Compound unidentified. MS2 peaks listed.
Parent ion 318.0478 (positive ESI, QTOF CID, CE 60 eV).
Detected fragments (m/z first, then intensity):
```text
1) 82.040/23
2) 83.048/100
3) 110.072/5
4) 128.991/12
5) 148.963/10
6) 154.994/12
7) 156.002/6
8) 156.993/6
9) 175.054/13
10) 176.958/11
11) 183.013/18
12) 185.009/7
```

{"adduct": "[M+H]+", "formula": "C12H13ClFN3O2S", "name": "3-chloro-2-fluoro-N-[1-(propan-2-yl)-1H-pyrazol-3-yl]benzene-1-sulfonamide", "smiles": "CC(C)n1ccc(NS(=O)(=O)c2cccc(Cl)c2F)n1"}
